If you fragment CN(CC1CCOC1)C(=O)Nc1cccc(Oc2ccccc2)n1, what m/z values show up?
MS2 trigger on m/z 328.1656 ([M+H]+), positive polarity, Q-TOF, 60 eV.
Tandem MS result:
> 30 %:
91.030 [C5H3N2+] 115.055 119.025 [C6H3N2O+] 170.061 [C11H8NO+] 213.067 [C12H9N2O2+]
5–30 %:
77.040 [C6H5+] 83.050 [C5H7O+] 137.035 [C6H5N2O2+] 140.050 [C10H6N+] 142.066 [C10H8N+] 185.072 [C11H9N2O+]
≤ 5 %:
152.050 [C11H6N+]
CCS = 178.1
